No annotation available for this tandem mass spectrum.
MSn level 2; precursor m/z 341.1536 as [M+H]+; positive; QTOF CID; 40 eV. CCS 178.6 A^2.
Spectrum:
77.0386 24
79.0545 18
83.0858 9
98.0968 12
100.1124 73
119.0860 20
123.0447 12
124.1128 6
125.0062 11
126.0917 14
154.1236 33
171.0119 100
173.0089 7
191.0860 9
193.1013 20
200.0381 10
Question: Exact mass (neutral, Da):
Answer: 340.1457
Question: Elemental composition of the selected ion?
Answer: C16H25N2O4S+
Question: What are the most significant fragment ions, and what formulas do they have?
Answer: 171.0119 C7H7O3S+; 154.1236 C9H16NO+; 100.1124 C6H14N+
Question: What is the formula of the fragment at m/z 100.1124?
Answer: C6H14N+
Question: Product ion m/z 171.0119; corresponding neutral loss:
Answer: C9H18N2O
Question: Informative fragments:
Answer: 77.0386 = phenyl
Question: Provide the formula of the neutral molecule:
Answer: C16H24N2O4S
Question: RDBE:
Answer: 6
Question: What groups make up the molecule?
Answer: amide, methoxy, sulfonamide, benzene ring, piperidine
Question: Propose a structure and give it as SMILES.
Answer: COc1ccccc1S(=O)(=O)NCCC(=O)N1CCCC(C)C1
Question: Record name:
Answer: 2-methoxy-N-[3-(3-methylpiperidin-1-yl)-3-oxopropyl]benzene-1-sulfonamide
